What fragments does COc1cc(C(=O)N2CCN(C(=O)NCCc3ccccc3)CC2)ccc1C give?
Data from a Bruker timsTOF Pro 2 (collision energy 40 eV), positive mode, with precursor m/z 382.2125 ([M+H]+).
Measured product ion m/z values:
+++ (above 30% of base peak): m/z 149.061 [C9H9O2+]
++ (5-30%): m/z 91.054 [C7H7+] / 121.065 [C8H9O+]
Ion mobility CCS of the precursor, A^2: 187.0
